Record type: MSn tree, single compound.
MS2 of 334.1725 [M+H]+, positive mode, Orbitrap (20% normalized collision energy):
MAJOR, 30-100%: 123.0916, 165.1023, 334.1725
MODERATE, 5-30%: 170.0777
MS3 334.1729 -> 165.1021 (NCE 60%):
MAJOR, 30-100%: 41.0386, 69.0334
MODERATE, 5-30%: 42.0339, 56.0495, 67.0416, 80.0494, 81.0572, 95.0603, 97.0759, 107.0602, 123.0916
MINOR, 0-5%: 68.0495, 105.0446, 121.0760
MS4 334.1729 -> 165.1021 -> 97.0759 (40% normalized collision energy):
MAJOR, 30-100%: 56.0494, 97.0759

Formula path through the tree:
C18H22F2N3O+ -(C9H9F2N)-> C9H13N2O+ -(C4H4O)-> C5H9N2+
FORMULA: C18H21F2N3O
SMILES: Cc1n[nH]c(C)c1C(C)CC(=O)N1CCc2c(F)ccc(F)c2C1
